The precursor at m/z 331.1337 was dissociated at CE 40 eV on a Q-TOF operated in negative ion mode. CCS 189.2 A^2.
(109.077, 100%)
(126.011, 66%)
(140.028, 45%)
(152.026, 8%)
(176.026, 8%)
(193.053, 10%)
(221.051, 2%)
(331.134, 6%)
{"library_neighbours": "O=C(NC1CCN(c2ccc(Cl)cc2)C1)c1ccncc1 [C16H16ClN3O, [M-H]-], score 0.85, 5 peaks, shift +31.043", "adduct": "[M-H]-", "neutral_mass": "332.1404", "candidate_formulas": "C14H22ClFN4O2 (-1.7 ppm), C17H21ClN4O (+1.8 ppm), C11H26Cl2N4O3 (+8.4 ppm); 59 CHNOPSFCl formulas within 10 ppm", "formula": "C17H21ClN4O", "smiles": "CCc1cc(C(=O)NC2CCN(c3ccc(Cl)cc3)C2)n(C)n1"}
